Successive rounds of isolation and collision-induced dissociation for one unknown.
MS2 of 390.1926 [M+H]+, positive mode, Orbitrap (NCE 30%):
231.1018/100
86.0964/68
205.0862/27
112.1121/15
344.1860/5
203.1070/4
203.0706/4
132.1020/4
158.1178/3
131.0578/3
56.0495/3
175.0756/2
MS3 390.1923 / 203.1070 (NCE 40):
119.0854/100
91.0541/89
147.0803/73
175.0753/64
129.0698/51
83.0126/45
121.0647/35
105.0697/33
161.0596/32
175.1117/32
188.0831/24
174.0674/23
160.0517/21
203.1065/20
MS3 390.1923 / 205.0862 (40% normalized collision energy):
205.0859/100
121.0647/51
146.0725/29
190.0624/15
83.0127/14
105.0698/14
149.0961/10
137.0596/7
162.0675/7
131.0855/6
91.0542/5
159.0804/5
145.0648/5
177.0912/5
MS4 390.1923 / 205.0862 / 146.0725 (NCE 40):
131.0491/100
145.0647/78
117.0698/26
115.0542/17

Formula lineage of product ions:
C21H28NO6+, minus C8H13NO4 gives C13H15O2+
C21H28NO6+, minus C9H15NO3 gives C12H13O3+, minus C2H3O2 gives C10H10O+
{"formula": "C21H27NO6", "name": "EiM07-16861", "smiles": "c1c(CC)c2ccc(OC(C)C(=O)NC(CC(C)C)C(=O)O)c(C)c2oc1=O"}
